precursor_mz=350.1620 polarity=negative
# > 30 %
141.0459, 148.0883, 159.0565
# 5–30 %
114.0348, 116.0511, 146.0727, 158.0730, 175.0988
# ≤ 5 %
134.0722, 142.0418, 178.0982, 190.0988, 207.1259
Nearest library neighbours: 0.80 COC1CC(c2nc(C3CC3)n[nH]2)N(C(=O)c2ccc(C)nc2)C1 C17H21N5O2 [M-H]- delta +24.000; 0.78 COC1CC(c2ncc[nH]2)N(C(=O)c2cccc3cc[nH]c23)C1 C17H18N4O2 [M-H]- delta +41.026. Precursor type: [M-H]-. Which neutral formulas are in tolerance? C15H26FNO7 (-0.2 ppm), C19H21N5O2 (-0.7 ppm), C11H25F4N5OS (-6.6 ppm); 36 CHNOPSFCl formulas within 10 ppm. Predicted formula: C19H21N5O2. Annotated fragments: 159.0565 C9H7N2O-; 148.0883 C8H10N3-; 146.0727 C8H8N3-; 141.0459 C9H5N2-; 116.0511 C8H6N-. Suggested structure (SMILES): COC1CC(c2nc(C3CC3)n[nH]2)N(C(=O)c2cccc3cc[nH]c23)C1. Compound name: 7-[(2S,4R)-2-(3-cyclopropyl-1H-1,2,4-triazol-5-yl)-4-methoxypyrrolidine-1-carbonyl]-1H-indole. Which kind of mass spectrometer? Bruker timsTOF Pro 2. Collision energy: 40 eV. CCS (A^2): 186.9.
